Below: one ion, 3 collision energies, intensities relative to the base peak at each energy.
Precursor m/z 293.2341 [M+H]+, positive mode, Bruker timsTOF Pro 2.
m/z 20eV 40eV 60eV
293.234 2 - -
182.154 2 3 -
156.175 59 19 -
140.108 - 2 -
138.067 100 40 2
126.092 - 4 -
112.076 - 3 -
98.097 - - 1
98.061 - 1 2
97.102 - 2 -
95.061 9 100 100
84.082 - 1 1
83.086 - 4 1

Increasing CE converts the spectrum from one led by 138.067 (C6H8N3O+) to one led by 95.061 (C5H7N2+).
Peak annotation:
156.175 C10H22N+; 138.067 C6H8N3O+; 95.061 C5H7N2+
MolecularFormula:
C16H28N4O
Best-matching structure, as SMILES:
n1ccn(C)c1CNC(=O)N1CCCCC1CCC(C)C
